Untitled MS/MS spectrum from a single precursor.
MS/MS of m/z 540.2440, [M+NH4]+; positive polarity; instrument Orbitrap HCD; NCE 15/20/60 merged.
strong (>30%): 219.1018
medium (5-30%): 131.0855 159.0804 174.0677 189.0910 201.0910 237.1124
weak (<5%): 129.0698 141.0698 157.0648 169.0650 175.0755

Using [M+NH4]+, the arithmetic 540.2440 - 18.0338 gives 522.2102 Da for M.
My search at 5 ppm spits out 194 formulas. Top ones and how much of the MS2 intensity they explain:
C26H34O11 +0.1 ppm, 100%
C29H37Cl2FO3 -0.4 ppm, 100%
C21H31N8O6P -0.5 ppm, 100%
C20H27FN10O6 +0.5 ppm, 100%
C22H31ClN8O5 -0.8 ppm, 100%
Rather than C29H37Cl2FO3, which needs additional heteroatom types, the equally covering C26H34O11 is selected (+0.1 ppm, RDBE 10).
Major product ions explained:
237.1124 C13H17O4+, loss of C13H21NO7
219.1018 C13H15O3+, loss of C13H23NO8
201.0910 C13H13O2+, loss of C13H25NO9
189.0910 C12H13O2+, loss of C14H25NO9
174.0677 C11H10O2+, loss of C15H28NO9
Give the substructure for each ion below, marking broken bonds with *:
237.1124 *OCC1Cc2cc(OC)c(O)cc2C(*)C1CO
219.1018 *CC1Cc2cc(OC)c(O)cc2C(*)C1CO
Pretty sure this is COc1cc(C2c3cc(O)c(OC)cc3CC(COC3OC(CO)C(O)C(O)C3O)C2CO)ccc1O - formula checks out as C26H34O11.
